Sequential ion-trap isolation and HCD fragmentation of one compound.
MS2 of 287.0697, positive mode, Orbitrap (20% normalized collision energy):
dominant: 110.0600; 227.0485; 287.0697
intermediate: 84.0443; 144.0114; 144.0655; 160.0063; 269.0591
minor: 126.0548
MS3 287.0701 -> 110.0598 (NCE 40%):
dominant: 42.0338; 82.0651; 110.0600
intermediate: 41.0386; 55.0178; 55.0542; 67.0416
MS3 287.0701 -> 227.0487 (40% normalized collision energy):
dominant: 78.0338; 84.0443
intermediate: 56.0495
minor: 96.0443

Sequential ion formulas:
C11H15N2O5S+ -(C5H7NO4S)-> C6H8NO+
C11H15N2O5S+ -(C2H4O2)-> C9H11N2O3S+
Adduct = [M+H]+
Formula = C11H14N2O5S
Smiles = O=C(O)CC1CN(S(=O)(=O)c2cccnc2)CCO1
